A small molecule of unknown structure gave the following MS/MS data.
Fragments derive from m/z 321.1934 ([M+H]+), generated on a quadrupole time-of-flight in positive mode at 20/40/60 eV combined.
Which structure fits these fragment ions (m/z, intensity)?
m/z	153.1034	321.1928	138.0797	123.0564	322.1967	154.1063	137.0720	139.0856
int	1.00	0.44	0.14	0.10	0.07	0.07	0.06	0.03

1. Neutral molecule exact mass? 320.1848
2. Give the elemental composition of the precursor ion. C16H25N4O3+
3. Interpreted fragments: 153.1034 C8H13N2O+; 138.0797 C7H10N2O+; 123.0564 C6H7N2O+
4. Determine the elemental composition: C16H24N4O3
5. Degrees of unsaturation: 7
6. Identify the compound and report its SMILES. C12CCCCCN1C(=O)N(Cc1c(CC)nn(C)c1OC)C2=O
